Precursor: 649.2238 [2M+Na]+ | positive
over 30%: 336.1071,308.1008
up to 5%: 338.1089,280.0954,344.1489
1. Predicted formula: C15H15N5O3
2. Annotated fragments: 336.1071 C15H15N5NaO3+
3. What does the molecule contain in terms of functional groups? amide, benzene ring, morpholine, furan
4. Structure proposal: O=C(Cn1nnc(-c2cc3ccccc3o2)n1)N1CCOCC1
5. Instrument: Bruker timsTOF Pro 2
6. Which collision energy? 20/40/60 eV combined
7. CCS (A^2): 241.0
